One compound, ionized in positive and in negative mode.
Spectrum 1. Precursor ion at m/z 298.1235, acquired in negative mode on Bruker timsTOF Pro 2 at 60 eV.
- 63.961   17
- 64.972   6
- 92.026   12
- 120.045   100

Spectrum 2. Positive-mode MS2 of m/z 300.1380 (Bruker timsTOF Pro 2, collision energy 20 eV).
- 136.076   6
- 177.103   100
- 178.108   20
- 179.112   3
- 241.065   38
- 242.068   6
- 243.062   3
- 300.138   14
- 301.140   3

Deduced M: 299.1308 from 298.1235 as [M-H]-; 299.1307 from 300.1380 as [M+H]+.
Write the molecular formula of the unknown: C13H21N3O3S. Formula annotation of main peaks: from the [M+H]+ precursor, 241.065 C10H13N2O3S+, 177.103 C10H13N2O+, 136.076 C8H10NO+. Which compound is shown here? N-ethyl-4-(3-hydroxyphenyl)-N-methylpiperazine-1-sulfonamide. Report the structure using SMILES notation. C1CN(c2cccc(O)c2)CCN1S(=O)(=O)N(C)CC.
